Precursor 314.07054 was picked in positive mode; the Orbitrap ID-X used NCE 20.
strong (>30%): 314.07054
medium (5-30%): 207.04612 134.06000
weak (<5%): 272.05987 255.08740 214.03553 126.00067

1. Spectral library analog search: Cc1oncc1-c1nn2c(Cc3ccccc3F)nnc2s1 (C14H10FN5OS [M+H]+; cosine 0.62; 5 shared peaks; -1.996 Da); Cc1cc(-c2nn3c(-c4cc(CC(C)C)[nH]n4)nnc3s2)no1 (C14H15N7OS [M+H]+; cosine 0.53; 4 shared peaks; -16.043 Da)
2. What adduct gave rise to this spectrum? [M+H]+
3. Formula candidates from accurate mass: C14H11N5O2S (-0.3 ppm), C11H15ClF3N3S (+1.7 ppm), C22H7N3 (-2.3 ppm); 33 CHNOPSFCl formulas within 5 ppm
4. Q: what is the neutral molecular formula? C14H11N5O2S
5. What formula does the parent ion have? C14H12N5O2S+
6. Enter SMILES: COc1ccc(-c2nnc3sc(-c4cnoc4C)nn23)cc1
